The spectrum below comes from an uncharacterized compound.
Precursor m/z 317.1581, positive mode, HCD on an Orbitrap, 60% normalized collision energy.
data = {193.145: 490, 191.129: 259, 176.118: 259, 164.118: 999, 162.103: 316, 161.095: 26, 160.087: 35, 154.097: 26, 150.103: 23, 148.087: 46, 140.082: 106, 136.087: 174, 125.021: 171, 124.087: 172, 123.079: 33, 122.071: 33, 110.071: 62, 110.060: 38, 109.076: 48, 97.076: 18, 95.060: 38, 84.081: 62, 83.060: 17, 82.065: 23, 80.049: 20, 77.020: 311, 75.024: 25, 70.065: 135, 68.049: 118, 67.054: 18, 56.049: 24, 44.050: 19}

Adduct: [M+H]+
What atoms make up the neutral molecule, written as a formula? C14H19F3N4O
Give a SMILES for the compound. O=C(CCC(F)(F)F)N1CCCC(c2n[nH]c(C3CC3)n2)C1
